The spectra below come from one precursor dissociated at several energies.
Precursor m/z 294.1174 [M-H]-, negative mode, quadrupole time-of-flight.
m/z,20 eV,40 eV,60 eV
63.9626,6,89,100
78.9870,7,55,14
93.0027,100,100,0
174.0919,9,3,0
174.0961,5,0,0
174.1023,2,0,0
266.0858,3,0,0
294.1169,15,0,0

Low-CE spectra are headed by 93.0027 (C2H5O2S-); high-CE spectra are headed by 63.9626 (O2S-).
Question: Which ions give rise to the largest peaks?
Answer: 93.0027 C2H5O2S-, 78.9870 CH3O2S-, 63.9626 O2S-
Question: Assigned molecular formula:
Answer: C15H21NO3S
Question: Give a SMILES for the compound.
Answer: C(CNC(=O)c1ccc(C)c2c1CCC2)S(=O)(=O)CC
